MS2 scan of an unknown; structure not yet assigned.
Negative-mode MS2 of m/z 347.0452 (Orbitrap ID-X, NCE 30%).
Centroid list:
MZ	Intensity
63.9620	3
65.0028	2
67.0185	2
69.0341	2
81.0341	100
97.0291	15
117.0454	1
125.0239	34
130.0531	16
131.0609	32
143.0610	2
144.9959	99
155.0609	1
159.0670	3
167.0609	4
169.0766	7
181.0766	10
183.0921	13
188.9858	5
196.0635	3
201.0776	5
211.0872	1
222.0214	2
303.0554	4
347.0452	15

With [M-H]- as the ion type, we get M = 347.0452 + 1.0073 = 348.0525.
Candidate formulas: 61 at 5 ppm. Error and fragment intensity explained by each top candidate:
C12H14F2N4O2S2 -0.4 ppm, 99%
C12H14FN2O7P +0.6 ppm, 95%
C14H12N4O5S -1.0 ppm, 100%
Rather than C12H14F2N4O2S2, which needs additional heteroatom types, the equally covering C14H12N4O5S is selected (-1.0 ppm, RDBE 11).
My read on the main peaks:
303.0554 C13H11N4O3S-, loss of carbon dioxide (CO2)
188.9858 C6H5O5S-, loss of C8H6N4
144.9959 C5H5O3S-, loss of C9H6N4O2
125.0239 C6H5O3-, loss of C8H6N4O2S
97.0291 C5H5O2-, loss of C9H6N4O3S
81.0341 C5H5O-, loss of C9H6N4O4S
63.9620 O2S-, loss of C14H11N4O3
Suggested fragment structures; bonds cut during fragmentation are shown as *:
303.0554 *c1cc(S(=O)(=O)Nc2ccccc2-n2ccnn2)c(C)o1
188.9858 *S(=O)(=O)c1cc(C(=O)O)oc1C
144.9959 *c1cc(S(*)(=O)=O)c(C)o1
125.0239 *c1cc(C(=O)O)oc1C
Best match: Cc1oc(C(=O)O)cc1S(=O)(=O)Nc1ccccc1-n1ccnn1 [C14H12N4O5S]
